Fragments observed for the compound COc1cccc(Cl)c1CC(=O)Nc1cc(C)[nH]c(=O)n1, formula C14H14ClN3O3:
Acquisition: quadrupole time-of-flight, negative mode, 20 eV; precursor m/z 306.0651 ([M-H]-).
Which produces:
> 30 %: 124.0520 [C5H6N3O-]	306.0648 [C14H13ClN3O3-]
5–30 %: 162.0559 [C9H8NO2-]	166.0067 [C8H5ClNO-]	255.0650 [C13H9N3O3-]	270.0885 [C14H12N3O3-]	274.0384 [C13H9ClN3O2-]
≤ 5 %: 81.0449 [C4H5N2-]	140.0042	150.0309 [C6H4N3O2-]
